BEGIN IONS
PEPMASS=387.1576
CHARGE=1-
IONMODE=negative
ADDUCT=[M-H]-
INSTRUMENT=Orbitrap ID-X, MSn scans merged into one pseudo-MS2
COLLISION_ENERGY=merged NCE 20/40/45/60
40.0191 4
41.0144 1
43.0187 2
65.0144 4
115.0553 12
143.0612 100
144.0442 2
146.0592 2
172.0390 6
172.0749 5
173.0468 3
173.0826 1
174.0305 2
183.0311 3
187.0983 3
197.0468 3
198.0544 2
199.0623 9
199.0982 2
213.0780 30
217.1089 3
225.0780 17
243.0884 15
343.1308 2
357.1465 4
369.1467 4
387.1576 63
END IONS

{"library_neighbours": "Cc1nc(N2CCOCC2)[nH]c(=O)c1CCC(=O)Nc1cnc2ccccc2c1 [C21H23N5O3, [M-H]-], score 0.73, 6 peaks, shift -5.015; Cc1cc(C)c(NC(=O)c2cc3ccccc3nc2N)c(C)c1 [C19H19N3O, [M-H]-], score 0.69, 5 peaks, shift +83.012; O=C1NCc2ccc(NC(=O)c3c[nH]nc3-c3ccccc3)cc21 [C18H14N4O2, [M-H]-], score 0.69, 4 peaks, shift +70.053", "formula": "C21H20N6O2", "fragments": "225.0780 C12H9N4O-, 213.0780 C11H9N4O-, 143.0612 C9H7N2-", "groups": "amide, benzene ring, morpholine, imidazole, pyrazole", "smiles": "O=C(Nc1ccc2nc(N3CCOCC3)[nH]c2c1)c1cn[nH]c1-c1ccccc1"}
